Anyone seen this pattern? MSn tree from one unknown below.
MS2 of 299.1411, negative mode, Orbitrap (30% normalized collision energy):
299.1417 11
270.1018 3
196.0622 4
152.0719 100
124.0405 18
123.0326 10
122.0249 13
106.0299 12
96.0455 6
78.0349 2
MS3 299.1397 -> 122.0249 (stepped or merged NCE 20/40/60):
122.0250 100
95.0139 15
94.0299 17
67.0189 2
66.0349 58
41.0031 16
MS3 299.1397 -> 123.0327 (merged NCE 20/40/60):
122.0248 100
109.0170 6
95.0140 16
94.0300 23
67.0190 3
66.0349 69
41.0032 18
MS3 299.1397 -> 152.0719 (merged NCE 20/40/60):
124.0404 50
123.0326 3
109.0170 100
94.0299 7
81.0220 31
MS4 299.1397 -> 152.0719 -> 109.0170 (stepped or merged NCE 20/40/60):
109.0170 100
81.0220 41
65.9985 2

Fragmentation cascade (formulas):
C17H19N2O3- -(C11H15NO)-> C6H4NO2-
C17H19N2O3- -(C11H14NO)-> C6H5NO2-
C17H19N2O3- -(C9H9NO)-> C8H10NO2- -(C3H7)-> C5H3NO2-
ADDUCT: [M-H]-
FORMULA: C17H20N2O3
SMILES: CCOc1cn(C)c(C(=O)Nc2ccccc2CC)cc1=O
